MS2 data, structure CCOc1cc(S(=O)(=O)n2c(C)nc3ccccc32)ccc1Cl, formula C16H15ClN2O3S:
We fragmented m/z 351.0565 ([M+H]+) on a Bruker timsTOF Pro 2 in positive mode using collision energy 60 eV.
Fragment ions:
72.984:24 79.018:10 91.018:16[C6H3O+] 91.054:71[C7H7+] 99.000:100[C5H4Cl+] 107.013:16 110.999:9[C6H4Cl+] 126.995:13[C6H4ClO+] 131.060:10[C8H7N2+] 132.068:11[C8H8N2+] 142.990:25
CCS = 177.2
